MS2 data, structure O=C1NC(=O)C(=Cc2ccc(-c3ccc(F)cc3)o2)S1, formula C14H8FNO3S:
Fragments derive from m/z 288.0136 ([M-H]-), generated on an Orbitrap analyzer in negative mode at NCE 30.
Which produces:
strong (>30%): 41.998 217.012
medium (5-30%): 185.040 288.013
